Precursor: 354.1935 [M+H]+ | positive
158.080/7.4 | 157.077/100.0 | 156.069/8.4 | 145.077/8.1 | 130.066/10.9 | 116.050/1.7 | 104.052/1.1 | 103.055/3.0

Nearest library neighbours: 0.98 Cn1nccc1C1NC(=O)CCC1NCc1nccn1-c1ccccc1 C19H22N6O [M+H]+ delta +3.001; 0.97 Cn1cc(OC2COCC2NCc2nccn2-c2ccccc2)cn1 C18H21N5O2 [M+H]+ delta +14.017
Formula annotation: C19H23N5O2
Precursor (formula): C19H24N5O2+
Fragment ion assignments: 157.077 C10H9N2+; 156.069 C10H8N2+; 145.077 C9H9N2+
Seeing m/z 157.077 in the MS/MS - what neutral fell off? C9H15N3O2
How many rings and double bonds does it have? 11
Compound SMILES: CCn1cc(OC2COCC2NCc2nccn2-c2ccccc2)cn1
Instrument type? Bruker timsTOF Pro 2
Collision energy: 40 eV
Collision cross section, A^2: 187.6
